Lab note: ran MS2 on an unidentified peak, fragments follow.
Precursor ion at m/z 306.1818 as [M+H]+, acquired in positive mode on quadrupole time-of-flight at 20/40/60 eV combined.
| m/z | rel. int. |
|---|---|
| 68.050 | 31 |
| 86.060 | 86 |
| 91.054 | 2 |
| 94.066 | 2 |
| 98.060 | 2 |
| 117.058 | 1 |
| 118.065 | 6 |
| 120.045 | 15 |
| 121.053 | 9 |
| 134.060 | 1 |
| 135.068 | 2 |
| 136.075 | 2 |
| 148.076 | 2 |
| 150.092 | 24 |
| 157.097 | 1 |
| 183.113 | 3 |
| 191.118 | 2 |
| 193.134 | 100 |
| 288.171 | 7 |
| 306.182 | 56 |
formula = C16H23N3O3
smiles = COc1ccccc1N1CCN(C(=O)C2CC(O)CN2)CC1
name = 5-[4-(2-methoxyphenyl)piperazine-1-carbonyl]pyrrolidin-3-ol
